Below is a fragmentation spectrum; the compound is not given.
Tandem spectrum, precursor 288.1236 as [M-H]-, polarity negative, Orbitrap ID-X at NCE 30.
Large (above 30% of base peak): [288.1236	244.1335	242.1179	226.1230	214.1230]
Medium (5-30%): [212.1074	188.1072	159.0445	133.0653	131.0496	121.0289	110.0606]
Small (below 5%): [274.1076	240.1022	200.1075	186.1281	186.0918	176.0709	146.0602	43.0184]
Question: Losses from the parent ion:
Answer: CO2 (carbon dioxide) to 244.1335, CH2O2 (formic acid (or H2O + CO)) to 242.1179
Question: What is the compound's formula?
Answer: C16H19NO4
Question: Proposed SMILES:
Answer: O=C(O)C1CCCCN1C(=O)c1cccc2c1COCC2
